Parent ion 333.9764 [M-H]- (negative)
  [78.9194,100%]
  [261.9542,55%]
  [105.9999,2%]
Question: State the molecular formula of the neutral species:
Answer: C11H14BrNO4S
Question: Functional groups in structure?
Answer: carboxylic acid, sulfonamide, benzene ring, aryl bromide
Question: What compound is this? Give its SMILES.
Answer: CCN(CCC(=O)O)S(=O)(=O)c1cccc(Br)c1
Question: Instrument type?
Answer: Bruker timsTOF Pro 2
Question: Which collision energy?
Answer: 40 eV
Question: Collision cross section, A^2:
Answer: 165.1
